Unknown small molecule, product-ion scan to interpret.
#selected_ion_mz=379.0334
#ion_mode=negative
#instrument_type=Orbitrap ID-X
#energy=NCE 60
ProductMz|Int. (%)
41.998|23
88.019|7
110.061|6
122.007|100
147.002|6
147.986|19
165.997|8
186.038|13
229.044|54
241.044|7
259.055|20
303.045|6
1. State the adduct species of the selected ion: [M+Cl]-
2. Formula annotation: C14H14F2N2O4S
3. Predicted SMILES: O=C(NC1CCOCCC1(F)F)c1cc2sc(C(=O)O)cc2[nH]1
